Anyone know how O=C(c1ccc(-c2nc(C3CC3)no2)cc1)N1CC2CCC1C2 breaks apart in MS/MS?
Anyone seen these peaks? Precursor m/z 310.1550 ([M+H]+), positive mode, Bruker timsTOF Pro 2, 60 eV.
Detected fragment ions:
over 30%: [104.026]
5 to 30%: [76.031 77.039 79.055 81.071 103.019 132.022 213.067]
